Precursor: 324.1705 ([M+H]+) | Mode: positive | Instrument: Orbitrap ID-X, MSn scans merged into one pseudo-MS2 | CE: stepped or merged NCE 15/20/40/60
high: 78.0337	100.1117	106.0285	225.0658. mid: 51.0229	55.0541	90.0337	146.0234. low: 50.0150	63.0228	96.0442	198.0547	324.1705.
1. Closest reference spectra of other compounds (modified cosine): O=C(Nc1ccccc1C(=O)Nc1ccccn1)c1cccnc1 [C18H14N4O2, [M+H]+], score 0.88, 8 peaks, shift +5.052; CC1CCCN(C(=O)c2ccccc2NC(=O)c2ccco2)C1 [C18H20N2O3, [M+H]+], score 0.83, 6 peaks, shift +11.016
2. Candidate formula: C19H21N3O2
3. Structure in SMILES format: CC1CCN(C(=O)c2ccccc2NC(=O)c2cccnc2)CC1
4. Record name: N-{2-[(4-methyl-1-piperidinyl)carbonyl]phenyl}nicotinamide
